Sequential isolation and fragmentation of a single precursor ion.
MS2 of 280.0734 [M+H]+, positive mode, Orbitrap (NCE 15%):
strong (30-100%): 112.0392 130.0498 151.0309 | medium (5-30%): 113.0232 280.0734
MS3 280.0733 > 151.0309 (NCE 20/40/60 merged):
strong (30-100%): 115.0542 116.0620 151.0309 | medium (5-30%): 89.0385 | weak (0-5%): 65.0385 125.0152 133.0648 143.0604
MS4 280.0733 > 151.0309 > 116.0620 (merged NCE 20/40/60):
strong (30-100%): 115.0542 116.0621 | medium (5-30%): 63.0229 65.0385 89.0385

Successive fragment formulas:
C14H15ClNO3+ -(C5H7NO3)-> C9H8Cl+ -(Cl)-> C9H8+
Formula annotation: C14H14ClNO3. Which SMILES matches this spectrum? O=C(O)C1CC1C(=O)NC1CCc2c(Cl)cccc21. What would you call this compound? 2-[(4-chloro-2,3-dihydro-1H-inden-1-yl)carbamoyl]cyclopropane-1-carboxylic acid.
